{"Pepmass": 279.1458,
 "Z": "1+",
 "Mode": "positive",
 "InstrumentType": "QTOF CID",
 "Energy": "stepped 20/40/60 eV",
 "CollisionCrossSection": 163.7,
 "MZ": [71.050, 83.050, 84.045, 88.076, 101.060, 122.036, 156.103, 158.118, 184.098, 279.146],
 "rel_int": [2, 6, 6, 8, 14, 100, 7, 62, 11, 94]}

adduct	[M+H]+
formula	C13H18N4O3
fragments	158.118 C8H16NO2+, 122.036 C5H4N3O+, 101.060 C5H9O2+
smiles	CC1CN(C(=O)Nc2cccnn2)CC2(CCOC2)O1
